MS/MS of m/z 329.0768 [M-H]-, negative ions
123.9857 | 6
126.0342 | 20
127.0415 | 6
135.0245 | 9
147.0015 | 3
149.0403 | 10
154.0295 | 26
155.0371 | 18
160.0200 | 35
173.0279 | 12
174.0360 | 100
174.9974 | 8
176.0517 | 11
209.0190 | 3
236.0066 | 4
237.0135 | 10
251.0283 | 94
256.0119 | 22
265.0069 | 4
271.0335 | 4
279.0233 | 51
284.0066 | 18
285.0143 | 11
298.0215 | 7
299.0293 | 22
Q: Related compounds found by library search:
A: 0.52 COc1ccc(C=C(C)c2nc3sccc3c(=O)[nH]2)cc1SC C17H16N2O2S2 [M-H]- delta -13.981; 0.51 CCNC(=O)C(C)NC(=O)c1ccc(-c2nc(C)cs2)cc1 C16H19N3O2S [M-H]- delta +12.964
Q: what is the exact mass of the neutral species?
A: 330.0838
Q: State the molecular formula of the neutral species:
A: C17H15FN2O2S
Q: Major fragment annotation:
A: 299.0293 C15H8FN2O2S-; 285.0143 C14H6FN2O2S-; 284.0066 C14H5FN2O2S-; 279.0233 C15H7N2O2S-; 256.0119 C13H5FN2OS-; 251.0283 C14H7N2OS-; 174.9974 C8H3N2OS-; 149.0403 C9H6FO-
Q: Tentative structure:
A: CCOc1ccc(C=C(C)c2nc3sccc3c(=O)[nH]2)cc1F
Q: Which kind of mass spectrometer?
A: Bruker timsTOF Pro 2
Q: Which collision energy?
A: 60 eV
Q: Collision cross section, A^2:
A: 185.1
